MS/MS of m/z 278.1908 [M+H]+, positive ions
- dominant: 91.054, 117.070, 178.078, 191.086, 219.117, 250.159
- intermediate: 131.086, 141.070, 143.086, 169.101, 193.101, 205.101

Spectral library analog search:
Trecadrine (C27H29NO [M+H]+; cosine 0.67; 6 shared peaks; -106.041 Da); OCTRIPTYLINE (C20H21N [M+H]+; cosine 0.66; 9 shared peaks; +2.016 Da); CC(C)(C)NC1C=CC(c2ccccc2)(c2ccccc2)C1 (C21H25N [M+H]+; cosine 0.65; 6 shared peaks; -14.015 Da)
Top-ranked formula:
C20H23N
Exercise: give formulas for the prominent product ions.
219.117 C17H15+, 191.086 C15H11+, 117.070 C9H9+
State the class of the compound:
Benzenoids / Anthracenes
Report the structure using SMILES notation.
CNCCCC12CCC(c3ccccc31)c1ccccc12
Name:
maprotiline
Which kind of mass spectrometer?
Orbitrap ID-X
CE:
NCE 45
